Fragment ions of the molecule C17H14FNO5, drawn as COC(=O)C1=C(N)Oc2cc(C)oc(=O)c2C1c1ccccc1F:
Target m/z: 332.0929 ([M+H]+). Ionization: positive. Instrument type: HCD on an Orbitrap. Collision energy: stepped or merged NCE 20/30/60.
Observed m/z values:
| m/z | rel. int. | ion |
|---|---|---|
| 43.0177 | 9 | C2H3O+ |
| 68.0128 | 8 | C3H2NO+ |
| 85.0280 | 50 | C4H5O2+ |
| 100.0391 | 6 | C4H6NO2+ |
| 121.0444 | 13 |  |
| 127.0388 | 18 | C6H7O3+ |
| 149.0394 | 41 | C9H6FO+ |
| 162.0183 | 5 | C8H4NO3+ |
| 162.0713 | 2 | C10H9FN+ |
| 193.0293 | 3 | C10H6FO3+ |
| 204.0291 | 10 | C10H6NO4+ |
| 205.0657 | 2 | C12H10FO2+ |
| 222.0399 | 7 | C10H8NO5+ |
| 233.0610 | 100 | C13H10FO3+ |
| 236.0553 | 25 | C11H10NO5+ |
| 300.0666 | 25 | C16H11FNO4+ |
| 332.0922 | 33 | C17H15FNO5+ |
